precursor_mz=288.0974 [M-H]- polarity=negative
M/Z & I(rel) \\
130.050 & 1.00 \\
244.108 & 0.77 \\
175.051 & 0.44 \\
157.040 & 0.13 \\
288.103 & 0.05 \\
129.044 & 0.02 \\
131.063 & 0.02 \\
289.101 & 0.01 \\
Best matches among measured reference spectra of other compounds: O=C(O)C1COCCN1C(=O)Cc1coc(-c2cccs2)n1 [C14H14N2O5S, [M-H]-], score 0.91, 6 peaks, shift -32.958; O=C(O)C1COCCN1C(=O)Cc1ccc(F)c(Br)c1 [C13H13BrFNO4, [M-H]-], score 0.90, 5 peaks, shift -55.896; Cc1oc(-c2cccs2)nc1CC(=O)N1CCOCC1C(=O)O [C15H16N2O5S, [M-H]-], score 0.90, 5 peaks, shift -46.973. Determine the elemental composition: C14H15N3O4. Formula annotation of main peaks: 244.108 C13H14N3O2-; 157.040 C9H5N2O-; 130.050 C5H8NO3-. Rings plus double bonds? 9. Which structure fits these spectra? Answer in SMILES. O=C(O)C1COCCN1C(=O)Cc1c[nH]c2ncccc12. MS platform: Bruker timsTOF Pro 2. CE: 20 eV. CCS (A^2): 168.6.
